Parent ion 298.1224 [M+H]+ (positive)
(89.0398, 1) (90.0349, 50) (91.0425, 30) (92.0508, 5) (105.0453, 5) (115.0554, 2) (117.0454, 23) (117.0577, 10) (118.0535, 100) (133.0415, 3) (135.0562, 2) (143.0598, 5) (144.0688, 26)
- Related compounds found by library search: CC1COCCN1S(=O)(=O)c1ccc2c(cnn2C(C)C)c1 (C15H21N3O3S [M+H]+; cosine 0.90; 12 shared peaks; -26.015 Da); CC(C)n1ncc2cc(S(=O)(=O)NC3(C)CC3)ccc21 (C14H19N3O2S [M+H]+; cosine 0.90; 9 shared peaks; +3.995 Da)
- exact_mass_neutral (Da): 297.1147
- Best-fit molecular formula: C13H19N3O3S
- Which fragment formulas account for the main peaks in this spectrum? 144.0688 C9H8N2+; 143.0598 C9H7N2+; 118.0535 C7H6N2+; 117.0454 C7H5N2+
- Top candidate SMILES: CC(C)n1ncc2cc(S(=O)(=O)NCC(C)O)ccc21
- Instrument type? Bruker timsTOF Pro 2
- Which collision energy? 60 eV
- Collision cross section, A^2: 174.0
